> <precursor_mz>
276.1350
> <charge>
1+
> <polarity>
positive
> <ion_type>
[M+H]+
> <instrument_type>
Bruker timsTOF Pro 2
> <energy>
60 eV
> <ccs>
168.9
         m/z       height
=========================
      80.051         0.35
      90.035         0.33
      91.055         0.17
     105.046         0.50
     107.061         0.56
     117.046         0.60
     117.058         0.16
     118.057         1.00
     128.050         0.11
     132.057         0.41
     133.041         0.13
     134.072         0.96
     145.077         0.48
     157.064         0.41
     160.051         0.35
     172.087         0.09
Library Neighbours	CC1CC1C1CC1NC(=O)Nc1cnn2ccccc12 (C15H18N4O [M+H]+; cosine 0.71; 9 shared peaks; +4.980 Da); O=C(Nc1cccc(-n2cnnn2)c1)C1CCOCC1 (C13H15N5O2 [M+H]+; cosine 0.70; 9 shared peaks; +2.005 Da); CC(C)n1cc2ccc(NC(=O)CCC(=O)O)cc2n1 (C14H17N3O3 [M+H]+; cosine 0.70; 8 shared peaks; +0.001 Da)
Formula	C14H17N3O3
Fragments	172.087 C10H10N3+; 160.051 C8H6N3O+; 145.077 C9H9N2+; 134.072 C7H8N3+; 132.057 C7H6N3+; 128.050 C9H6N+; 117.046 C7H5N2+
Smiles	c1cc2cn(C(C)C)nc2cc1NC(=O)C(C)C(=O)O
